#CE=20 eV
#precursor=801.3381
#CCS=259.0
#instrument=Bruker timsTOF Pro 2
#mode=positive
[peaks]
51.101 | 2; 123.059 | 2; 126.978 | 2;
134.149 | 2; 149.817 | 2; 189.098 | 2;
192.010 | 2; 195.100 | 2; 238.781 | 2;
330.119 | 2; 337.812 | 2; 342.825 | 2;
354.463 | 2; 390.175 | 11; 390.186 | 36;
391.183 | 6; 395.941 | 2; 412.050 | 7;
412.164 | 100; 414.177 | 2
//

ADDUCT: [2M+Na]+
FORMULA: C23H23N3O3
FRAGMENTS: 412.164 C23H23N3NaO3+
NAME: N,N-dimethyl-5-{2-[2-(naphthalen-2-yl)acetyl]-2-azabicyclo[2.1.1]hexan-5-yl}-1,3-oxazole-4-carboxamide
SMILES: CN(C)C(=O)c1ncoc1C1C2CC1N(C(=O)Cc1ccc3ccccc3c1)C2
